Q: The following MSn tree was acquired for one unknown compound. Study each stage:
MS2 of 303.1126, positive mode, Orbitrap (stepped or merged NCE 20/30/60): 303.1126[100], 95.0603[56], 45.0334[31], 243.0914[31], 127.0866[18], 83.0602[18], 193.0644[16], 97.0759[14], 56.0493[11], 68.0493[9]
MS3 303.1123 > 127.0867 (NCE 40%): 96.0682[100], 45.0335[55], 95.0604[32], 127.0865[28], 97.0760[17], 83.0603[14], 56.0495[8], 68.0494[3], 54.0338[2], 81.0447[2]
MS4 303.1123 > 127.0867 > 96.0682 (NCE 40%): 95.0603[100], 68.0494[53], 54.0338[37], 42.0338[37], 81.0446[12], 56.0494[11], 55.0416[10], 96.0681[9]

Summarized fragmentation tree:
C11H19N4O4S+ -(C5H8N2O3S)-> C6H11N2O+ -(CH3O)-> C5H8N2+
1. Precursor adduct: [M+H]+
2. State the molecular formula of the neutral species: C11H18N4O4S
3. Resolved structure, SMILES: COCC(=O)N1CCN(S(=O)(=O)c2cn(C)cn2)CC1
